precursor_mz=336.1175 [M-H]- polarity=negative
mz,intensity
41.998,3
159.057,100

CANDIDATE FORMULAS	C19H19N3OS (-0.3 ppm), C9H23ClF2N5O2P (+0.5 ppm), C11H23N5O3S2 (+1.6 ppm); 28 CHNOPSFCl formulas within 5 ppm
FORMULA	C19H19N3OS
SMILES	Cc1cccc(C(=O)Nc2nnc(-c3c(C)cc(C)cc3C)s2)c1
INSTRUMENT	Orbitrap ID-X
COLLISION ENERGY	NCE 60
